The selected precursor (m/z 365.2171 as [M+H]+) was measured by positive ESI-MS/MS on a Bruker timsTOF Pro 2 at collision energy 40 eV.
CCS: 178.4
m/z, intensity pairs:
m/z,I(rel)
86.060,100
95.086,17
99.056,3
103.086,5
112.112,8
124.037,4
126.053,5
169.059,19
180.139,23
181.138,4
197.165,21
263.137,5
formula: C16H27F3N4O2
smiles: CC(=O)N1CCN(C(=O)NC(CCN)C(F)(F)F)CC12CCCCC2
